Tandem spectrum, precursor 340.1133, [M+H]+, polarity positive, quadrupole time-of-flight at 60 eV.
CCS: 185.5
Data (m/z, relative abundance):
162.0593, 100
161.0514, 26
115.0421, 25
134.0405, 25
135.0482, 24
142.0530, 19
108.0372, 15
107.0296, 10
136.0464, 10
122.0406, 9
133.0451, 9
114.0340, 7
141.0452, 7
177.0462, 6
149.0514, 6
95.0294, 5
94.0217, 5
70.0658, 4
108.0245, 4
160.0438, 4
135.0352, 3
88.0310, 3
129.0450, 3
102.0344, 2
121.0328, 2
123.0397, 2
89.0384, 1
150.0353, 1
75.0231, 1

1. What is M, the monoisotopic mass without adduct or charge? 339.1053
2. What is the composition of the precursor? C15H19FN3O3S+
3. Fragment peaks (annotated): 162.0593 C6H12NO2S+; 161.0514 C9H6FN2+; 141.0452 C9H5N2+; 95.0294 C6H4F+; 94.0217 C6H3F+
4. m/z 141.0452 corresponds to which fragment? C9H5N2+
5. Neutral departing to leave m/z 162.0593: C9H7FN2O
6. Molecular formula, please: C15H18FN3O3S
7. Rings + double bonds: 8
8. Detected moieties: sulfonamide, benzene ring, morpholine, pyrazole, aryl fluoride
9. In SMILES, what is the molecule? CC1CN(S(=O)(=O)c2ccc(-n3cccn3)c(F)c2)CC(C)O1
10. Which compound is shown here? 4-[3-fluoro-4-(1H-pyrazol-1-yl)benzenesulfonyl]-2,6-dimethylmorpholine
